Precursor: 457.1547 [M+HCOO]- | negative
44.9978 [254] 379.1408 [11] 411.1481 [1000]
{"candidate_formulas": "C19H26F2N4S2 (-0.5 ppm), C14H18F6N8 (+1.5 ppm), C23H25ClN2O3 (+2.7 ppm), C19H23F3N4OS (+4.9 ppm), C18H22F6N2O2 (-5.0 ppm); 79 CHNOPSFCl formulas within 5 ppm", "formula": "C23H25ClN2O3", "precursor_ion": "C24H26ClN2O5-", "groups": "amide; lactam; benzene ring; aryl chloride", "smiles": "c1cc(C(=O)NCC2(c3ccc(Cl)cc3)CCOCC2)cc2c1N(C)C(=O)CC2", "instrument": "Orbitrap ID-X", "collision_energy": "NCE 15%"}
